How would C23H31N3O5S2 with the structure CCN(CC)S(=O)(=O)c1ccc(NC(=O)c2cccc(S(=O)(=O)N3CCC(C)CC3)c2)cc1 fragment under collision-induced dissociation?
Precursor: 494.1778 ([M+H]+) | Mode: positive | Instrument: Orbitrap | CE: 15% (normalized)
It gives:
494.1768:100 421.0881:19 72.0803:13 74.0959:12
